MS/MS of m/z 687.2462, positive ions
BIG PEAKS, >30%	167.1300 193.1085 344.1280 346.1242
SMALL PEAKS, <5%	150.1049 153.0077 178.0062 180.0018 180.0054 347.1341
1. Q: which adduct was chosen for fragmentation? [2M+H]+
2. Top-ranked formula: C17H18ClN5O
3. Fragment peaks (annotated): 344.1280 C17H19ClN5O+, 193.1085 C9H13N4O+, 167.1300 C8H15N4+
4. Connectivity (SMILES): Cn1cnnc1C1CCN(C(=O)c2[nH]c3ccccc3c2Cl)CC1
5. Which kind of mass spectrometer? Bruker timsTOF Pro 2
6. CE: 20/40/60 eV combined
7. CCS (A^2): 255.3
